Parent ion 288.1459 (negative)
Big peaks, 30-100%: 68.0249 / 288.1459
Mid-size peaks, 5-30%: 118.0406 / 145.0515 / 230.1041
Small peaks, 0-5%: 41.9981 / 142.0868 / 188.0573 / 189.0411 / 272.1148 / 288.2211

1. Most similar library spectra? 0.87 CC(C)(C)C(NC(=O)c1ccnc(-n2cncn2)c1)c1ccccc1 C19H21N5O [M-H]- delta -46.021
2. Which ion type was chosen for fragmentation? [M-H]-
3. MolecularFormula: C14H19N5O2
4. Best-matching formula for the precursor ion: C14H18N5O2-
5. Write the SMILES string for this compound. CC(C)(O)C(C)(C)NC(=O)c1ccc(-n2cncn2)nc1
6. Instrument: Orbitrap ID-X
7. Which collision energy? merged NCE 20/30/60
